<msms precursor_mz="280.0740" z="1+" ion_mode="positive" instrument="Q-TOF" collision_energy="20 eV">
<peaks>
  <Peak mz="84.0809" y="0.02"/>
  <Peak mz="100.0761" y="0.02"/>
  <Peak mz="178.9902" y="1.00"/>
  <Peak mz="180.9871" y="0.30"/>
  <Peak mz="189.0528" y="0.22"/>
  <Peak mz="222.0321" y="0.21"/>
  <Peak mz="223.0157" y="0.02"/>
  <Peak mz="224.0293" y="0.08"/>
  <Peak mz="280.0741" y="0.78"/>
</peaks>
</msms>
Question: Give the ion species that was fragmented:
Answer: [M+H]+
Question: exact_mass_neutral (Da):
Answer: 279.0662
Question: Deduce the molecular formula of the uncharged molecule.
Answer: C14H14ClNO3
Question: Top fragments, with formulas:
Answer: 222.0321 C11H9ClNO2+; 178.9902 C9H4ClO2+
Question: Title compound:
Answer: 4-(5-chloro-1-benzofuran-2-carbonyl)-3-methylmorpholine
Question: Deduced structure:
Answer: CC1COCCN1C(=O)c1cc2cc(Cl)ccc2o1
